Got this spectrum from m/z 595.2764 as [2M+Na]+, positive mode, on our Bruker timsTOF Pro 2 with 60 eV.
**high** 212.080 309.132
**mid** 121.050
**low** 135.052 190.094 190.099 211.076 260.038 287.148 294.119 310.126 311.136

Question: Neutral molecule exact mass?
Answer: 286.1430
Question: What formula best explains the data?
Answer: C15H18N4O2
Question: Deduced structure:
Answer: Cc1ccc(C)c(-n2cnc(=O)n2C2CCN(C)C2=O)c1
